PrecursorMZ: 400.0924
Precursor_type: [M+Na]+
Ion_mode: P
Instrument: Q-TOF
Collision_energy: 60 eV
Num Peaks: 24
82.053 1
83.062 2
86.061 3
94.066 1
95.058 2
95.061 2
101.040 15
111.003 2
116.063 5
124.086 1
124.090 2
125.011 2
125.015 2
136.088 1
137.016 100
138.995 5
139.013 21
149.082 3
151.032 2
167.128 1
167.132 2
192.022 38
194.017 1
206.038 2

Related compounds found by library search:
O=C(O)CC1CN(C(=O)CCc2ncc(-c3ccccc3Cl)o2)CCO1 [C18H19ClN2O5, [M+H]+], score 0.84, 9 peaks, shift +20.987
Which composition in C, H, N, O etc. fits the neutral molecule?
C19H20ClNO5
Fragment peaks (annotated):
137.016 C8H6Cl+, 101.040 C8H5+
Structure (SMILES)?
O=C(O)COc1ccc(C(=O)NC(C)c2cccc(Cl)c2)cc1OCC
